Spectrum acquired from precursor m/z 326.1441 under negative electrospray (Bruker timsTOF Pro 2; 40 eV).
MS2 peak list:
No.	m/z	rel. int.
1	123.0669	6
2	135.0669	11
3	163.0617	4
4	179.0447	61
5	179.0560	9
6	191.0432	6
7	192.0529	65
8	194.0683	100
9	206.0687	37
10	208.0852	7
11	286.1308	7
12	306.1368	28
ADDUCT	[M-H]-
FORMULA	C14H19F2N5O2
FRAGMENTS	306.1368 C14H17FN5O2-, 206.0687 C8H8N5O2-, 194.0683 C7H8N5O2-, 192.0529 C7H6N5O2-, 135.0669 C6H7N4-
GROUPS	imidazole; pyrimidine
SMILES	Cn1c(NCC2CCCCC2(F)F)nc2c1c(=O)[nH]c(=O)n2C
